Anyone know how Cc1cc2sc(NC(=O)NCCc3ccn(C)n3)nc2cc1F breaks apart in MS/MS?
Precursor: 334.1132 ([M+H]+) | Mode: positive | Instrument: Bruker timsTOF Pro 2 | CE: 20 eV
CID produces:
peaks <- data.frame(mz = c(334.113, 211.016, 209.018, 183.039, 152.082, 126.103, 109.076),
  I = c(2, 4, 62, 11, 13, 100, 22),
  annotation = c("C15H17FN5OS+", NA, "C9H6FN2OS+", "C8H8FN2S+", "C7H10N3O+", "C6H12N3+", "C6H9N2+"))
Collision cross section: 178.8
